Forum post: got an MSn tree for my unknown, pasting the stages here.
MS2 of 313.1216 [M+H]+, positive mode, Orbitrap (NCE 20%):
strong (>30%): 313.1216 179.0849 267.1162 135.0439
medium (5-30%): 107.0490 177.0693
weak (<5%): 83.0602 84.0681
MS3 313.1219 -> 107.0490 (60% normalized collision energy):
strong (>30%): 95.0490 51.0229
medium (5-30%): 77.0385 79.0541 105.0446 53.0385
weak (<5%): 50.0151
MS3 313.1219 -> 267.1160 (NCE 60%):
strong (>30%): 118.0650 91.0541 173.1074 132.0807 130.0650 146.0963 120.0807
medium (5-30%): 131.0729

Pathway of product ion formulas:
C14H21N2O4S+ -(C7H14N2O3S)-> C7H7O+
C14H21N2O4S+ -(CH2O2)-> C13H19N2O2S+
Formula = C14H20N2O4S
Smiles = N1(S(=O)(=O)CC)CCN(C(C(=O)O)c2ccccc2)CC1
